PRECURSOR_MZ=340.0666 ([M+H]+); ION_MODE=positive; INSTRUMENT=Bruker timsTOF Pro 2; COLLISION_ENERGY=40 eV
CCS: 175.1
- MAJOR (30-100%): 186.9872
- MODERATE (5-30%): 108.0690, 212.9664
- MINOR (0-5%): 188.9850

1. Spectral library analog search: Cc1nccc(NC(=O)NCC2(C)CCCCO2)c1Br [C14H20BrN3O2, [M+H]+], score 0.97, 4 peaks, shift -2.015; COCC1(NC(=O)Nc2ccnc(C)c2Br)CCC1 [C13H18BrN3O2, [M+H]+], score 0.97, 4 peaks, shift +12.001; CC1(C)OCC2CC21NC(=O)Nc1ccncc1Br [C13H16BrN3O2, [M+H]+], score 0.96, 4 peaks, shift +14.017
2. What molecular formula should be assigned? C14H18BrN3O2
3. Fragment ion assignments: 212.9664 C7H6BrN2O+; 186.9872 C6H8BrN2+; 108.0690 C6H8N2+
4. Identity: rac-1-(3-bromo-2-methylpyridin-4-yl)-3-[(2R,3S)-2-cyclopropyloxolan-3-yl]urea
5. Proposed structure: Cc1nccc(NC(=O)NC2CCOC2C2CC2)c1Br
